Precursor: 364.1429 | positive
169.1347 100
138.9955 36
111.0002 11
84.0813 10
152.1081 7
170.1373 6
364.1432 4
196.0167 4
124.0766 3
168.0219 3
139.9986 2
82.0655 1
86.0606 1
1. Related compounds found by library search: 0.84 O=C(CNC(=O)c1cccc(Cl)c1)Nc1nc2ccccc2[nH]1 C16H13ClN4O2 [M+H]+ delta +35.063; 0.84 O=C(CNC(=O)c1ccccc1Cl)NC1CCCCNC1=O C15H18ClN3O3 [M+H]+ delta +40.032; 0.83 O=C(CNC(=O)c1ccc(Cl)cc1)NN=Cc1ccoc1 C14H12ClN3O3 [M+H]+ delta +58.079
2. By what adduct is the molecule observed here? [M+H]+
3. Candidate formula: C18H22ClN3O3
4. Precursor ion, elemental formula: C18H23ClN3O3+
5. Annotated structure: O=C(NCC(=O)N1CCC(N2CCCC2=O)CC1)c1cccc(Cl)c1
6. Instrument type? Bruker timsTOF Pro 2
7. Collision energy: 20/40/60 eV combined
8. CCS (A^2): 183.5
